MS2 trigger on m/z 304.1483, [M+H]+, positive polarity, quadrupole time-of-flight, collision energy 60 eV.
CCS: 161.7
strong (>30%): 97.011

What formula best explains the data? C16H21N3OS. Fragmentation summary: 97.011 C5H5S+. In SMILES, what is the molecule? CNCC1CCN(C(=O)c2cccn2Cc2cccs2)C1.
